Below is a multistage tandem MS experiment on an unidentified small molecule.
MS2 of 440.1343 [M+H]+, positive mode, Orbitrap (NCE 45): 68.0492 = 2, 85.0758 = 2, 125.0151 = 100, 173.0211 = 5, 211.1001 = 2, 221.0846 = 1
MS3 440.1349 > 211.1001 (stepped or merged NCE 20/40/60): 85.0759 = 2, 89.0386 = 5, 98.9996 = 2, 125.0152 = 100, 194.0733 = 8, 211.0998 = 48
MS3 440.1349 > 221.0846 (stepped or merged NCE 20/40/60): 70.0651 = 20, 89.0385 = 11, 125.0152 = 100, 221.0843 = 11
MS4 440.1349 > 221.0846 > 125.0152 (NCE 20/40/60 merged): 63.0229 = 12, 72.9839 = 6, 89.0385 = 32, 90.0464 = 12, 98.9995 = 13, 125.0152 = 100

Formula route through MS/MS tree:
C21H22ClF3N3O2+ -(C10H6F3NO2)-> C11H16ClN2+
- Molecular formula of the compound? C21H21ClF3N3O2
- Top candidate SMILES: O=C(CNC(=O)c1cccc(C(F)(F)F)c1)NC1CCN(Cc2ccc(Cl)cc2)C1
- Which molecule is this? CCR2 antagonist 4
